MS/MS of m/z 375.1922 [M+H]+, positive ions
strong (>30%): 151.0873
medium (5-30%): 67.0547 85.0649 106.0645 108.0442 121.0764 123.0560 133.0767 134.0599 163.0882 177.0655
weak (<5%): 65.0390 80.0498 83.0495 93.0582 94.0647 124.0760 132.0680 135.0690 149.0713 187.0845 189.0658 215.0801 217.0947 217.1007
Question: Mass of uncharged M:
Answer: 374.1842
Question: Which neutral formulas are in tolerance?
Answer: C20H26N2O5 (+2.0 ppm), C10H28Cl2N10O (+6.6 ppm), C25H26O3 (-8.7 ppm), C10H30N8O3S2 (-8.8 ppm); 74 CHNOPSFCl formulas within 10 ppm
Question: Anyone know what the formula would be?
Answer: C20H26N2O5
Question: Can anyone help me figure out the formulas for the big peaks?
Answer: 151.0873 C8H11N2O+; 134.0599 C8H8NO+; 133.0767 C8H9N2+; 121.0764 C7H9N2+; 108.0442 C6H6NO+; 106.0645 C7H8N+; 85.0649 C5H9O+; 67.0547 C5H7+
Question: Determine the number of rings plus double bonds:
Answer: 9
Question: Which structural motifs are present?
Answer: amide; benzene ring
Question: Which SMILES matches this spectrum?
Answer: O=C(Nc1cccc2c1OCCN2C(=O)C1CCOCC1)C1CCOCC1
Question: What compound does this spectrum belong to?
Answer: N-[4-(oxane-4-carbonyl)-3,4-dihydro-2H-1,4-benzoxazin-8-yl]oxane-4-carboxamide
Question: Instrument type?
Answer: Bruker timsTOF Pro 2
Question: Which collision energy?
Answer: 60 eV
Question: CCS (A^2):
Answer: 198.5
